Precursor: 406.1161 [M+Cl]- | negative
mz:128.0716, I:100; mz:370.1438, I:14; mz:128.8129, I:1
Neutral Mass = 371.1481
Formula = C19H21N3O5
Precursor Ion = C19H21ClN3O5-
Fragments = 370.1438 C19H20N3O5-, 128.0716 C6H10NO2-
Name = 1-{[6-(4-methoxyphenoxy)pyridin-3-yl]carbamoyl}piperidine-3-carboxylic acid
Smiles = c1(Oc2ccc(OC)cc2)ccc(NC(=O)N2CCCC(C(=O)O)C2)cn1
Instrument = Bruker timsTOF Pro 2
Collision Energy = 20 eV
